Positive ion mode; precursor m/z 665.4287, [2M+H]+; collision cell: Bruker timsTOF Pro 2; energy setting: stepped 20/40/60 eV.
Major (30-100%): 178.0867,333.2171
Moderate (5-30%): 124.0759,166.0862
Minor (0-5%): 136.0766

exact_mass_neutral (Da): 332.2100
Give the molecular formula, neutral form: C19H28N2O3
Q: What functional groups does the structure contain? amide, methoxy, benzene ring
Give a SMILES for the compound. COc1ccc(CNC(=O)CC2CCCCCC2)cc1NC(C)=O
